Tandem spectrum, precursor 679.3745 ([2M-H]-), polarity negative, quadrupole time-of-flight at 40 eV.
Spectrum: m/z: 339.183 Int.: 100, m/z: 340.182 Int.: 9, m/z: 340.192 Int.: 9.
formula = C19H24N4O2
fragments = 339.183 C19H23N4O2-
